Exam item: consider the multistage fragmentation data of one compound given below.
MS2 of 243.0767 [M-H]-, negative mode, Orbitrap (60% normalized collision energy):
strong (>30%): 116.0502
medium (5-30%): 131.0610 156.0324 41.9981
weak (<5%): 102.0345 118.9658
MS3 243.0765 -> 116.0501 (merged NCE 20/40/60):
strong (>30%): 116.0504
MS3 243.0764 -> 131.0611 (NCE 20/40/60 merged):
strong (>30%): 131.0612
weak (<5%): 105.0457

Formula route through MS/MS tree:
C13H11N2O3- -(C5H5NO3)-> C8H6N-
C13H11N2O3- -(C5H4O3)-> C8H7N2-
FORMULA	C13H12N2O3
SMILES	N#Cc1cccc(CN2C(=O)CCC2C(=O)O)c1
